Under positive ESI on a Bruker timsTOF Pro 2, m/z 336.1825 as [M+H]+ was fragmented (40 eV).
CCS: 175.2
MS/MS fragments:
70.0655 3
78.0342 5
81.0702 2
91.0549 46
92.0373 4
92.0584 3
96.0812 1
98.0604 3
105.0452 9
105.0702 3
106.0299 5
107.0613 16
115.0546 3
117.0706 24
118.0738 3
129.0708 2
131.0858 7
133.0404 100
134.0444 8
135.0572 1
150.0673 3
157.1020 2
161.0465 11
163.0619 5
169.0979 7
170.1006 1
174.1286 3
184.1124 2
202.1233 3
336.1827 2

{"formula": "C19H21N5O", "smiles": "Cn1nnc2cc(C(=O)N3CCCC3CCc3ccccc3)cnc21"}
